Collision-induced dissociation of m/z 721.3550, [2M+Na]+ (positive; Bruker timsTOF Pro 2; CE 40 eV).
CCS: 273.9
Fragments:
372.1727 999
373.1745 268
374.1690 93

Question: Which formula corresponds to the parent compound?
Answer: C18H27N3O2S
